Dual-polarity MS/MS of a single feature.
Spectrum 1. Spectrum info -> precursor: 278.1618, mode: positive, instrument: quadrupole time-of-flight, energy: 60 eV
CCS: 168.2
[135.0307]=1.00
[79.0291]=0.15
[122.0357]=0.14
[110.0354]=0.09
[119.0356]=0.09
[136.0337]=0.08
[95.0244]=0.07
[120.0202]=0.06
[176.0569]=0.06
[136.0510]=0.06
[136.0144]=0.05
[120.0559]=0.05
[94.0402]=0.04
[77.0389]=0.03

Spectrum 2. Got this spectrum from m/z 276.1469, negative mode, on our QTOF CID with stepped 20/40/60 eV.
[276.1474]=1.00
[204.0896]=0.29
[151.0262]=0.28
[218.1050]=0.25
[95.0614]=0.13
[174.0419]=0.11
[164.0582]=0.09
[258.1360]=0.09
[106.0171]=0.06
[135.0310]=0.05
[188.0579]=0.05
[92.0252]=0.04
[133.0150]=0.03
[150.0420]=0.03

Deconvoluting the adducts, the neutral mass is 277.1545 from 278.1618 as [M+H]+; 277.1542 from 276.1469 as [M-H]-.
Write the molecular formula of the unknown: C13H19N5O2
Annotate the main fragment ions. from the [M-H]- precursor, 258.1360 C13H16N5O-; 218.1050 C10H12N5O-; 204.0896 C9H10N5O-; 174.0419 C7H4N5O-; 164.0582 C6H6N5O-
Top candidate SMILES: CCC1CN(c2nc(=O)c3cn[nH]c3[nH]2)CC(CC)O1
